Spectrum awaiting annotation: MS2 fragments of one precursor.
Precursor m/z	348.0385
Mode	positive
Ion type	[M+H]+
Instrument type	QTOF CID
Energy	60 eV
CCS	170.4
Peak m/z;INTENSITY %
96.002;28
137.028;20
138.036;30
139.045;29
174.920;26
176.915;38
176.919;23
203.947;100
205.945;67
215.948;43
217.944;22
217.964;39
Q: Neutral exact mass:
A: 347.0303
Q: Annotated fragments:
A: 217.964 C7H9BrNS+, 215.948 C7H7BrNS+, 203.947 C6H7BrNS+, 174.920 C5H4BrS+, 139.045 C7H9NS+, 138.036 C7H8NS+, 137.028 C7H7NS+
Q: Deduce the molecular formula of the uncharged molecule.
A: C12H18BrN3O2S
Q: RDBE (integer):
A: 5
Q: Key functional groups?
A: amide, tertiary amine, thiophene, aryl bromide
Q: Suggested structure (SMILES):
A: CNC(=O)CN(C)C(=O)C(c1cc(Br)cs1)N(C)C
